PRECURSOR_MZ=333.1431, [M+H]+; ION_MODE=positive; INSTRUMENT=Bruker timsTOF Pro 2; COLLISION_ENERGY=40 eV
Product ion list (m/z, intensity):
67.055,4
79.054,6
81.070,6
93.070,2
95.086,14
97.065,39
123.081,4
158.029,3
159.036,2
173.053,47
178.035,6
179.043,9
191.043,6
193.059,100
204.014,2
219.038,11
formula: C15H19F3N2O3
smiles: COc1cc(C(F)(F)F)ncc1NC(=O)CCC1CCCOC1
